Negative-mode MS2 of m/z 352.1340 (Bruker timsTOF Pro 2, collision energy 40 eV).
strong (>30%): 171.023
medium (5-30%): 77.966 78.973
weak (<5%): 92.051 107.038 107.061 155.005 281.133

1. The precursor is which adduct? [M-H]-
2. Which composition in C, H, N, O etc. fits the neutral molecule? C16H23N3O4S
3. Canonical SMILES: CCC1CCCC(NC(=O)C(=O)Nc2ccc(S(N)(=O)=O)cc2)C1
4. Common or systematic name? N-(3-ethylcyclohexyl)-N'-(4-sulfamoylphenyl)ethanediamide
